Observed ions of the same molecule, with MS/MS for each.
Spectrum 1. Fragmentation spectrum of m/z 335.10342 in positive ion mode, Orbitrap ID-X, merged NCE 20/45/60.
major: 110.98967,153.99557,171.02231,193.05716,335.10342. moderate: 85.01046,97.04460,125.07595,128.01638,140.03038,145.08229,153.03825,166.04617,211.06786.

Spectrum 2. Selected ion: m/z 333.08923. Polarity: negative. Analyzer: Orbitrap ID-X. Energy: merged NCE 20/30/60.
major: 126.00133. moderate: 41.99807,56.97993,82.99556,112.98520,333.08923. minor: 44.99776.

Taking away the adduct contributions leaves 334.0961 from 335.10342 as [M+H]+; 334.0965 from 333.08923 as [M-H]-.
{"formula": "C14H17F3N2O2S", "fragments": "from the [M-H]- precursor, 126.00133 C5H4NOS-; 82.99556 C4H3S-; 41.99807 CNO-", "smiles": "NC(=O)c1ccc(C(=O)NCC2CCC(C(F)(F)F)CC2)s1"}
